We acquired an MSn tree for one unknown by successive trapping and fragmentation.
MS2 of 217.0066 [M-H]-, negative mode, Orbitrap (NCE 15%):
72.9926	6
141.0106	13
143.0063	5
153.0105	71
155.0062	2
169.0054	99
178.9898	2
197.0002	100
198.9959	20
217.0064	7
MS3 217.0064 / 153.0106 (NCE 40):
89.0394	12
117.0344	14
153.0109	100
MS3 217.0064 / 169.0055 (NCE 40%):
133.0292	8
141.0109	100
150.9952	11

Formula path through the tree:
C9H7ClFO3-, minus CHFO2 gives C8H6ClO-
C9H7ClFO3-, minus CHFO gives C8H6ClO2-
Question: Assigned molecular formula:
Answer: C9H8ClFO3
Question: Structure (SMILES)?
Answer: O=C(O)C(O)Cc1c(F)cccc1Cl
